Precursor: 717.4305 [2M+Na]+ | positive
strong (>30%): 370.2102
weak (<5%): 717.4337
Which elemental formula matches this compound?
C19H29N3O3
MS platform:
Bruker timsTOF Pro 2
Energy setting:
20/40/60 eV combined
CCS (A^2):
282.5
